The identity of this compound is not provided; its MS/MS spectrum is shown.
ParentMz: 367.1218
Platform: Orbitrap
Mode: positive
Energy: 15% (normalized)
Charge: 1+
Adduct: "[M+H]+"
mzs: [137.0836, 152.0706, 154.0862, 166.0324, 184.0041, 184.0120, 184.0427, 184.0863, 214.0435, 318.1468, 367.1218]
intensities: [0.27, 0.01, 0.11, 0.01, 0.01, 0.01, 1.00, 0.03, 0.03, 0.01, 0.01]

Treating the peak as [M+H]+ leaves a neutral of 367.1218 - 1.0073 = 366.1145 Da.
56 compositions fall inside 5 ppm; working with C19H18N4O2S (-1.4 ppm; RDBE 13).
Fragment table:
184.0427 C8H10NO2S+, loss of C11H9N3
137.0836 C8H11NO+, loss of C11H8N3OS
Rough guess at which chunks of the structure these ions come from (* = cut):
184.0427 *[S+]([O-])Cc1nccc(OC)c1C
137.0836 *Cc1nccc(OC)c1C
Chemotaxonomic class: Organoheterocyclic compounds > Benzimidazoles > Sulfinylbenzimidazoles
The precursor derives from (4-methoxy-3-methylpyridin-2-yl)methyl-oxido-(5-pyrrol-1-yl-1H-benzimidazol-2-yl)sulfanium (C19H18N4O2S), SMILES COc1ccnc(C[S+]([O-])c2nc3ccc(-n4cccc4)cc3[nH]2)c1C.
